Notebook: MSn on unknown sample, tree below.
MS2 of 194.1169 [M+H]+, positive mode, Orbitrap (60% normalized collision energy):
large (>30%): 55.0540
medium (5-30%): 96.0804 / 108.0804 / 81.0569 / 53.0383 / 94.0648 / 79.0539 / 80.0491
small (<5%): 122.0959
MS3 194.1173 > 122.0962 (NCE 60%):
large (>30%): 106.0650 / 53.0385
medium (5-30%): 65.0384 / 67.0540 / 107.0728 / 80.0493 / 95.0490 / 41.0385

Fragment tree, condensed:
C11H16NO2+ -(C3H4O2)-> C8H12N+
Q: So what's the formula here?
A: C11H15NO2
Q: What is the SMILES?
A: Cc1cc(C(=O)O)c(C)n1CC1CC1
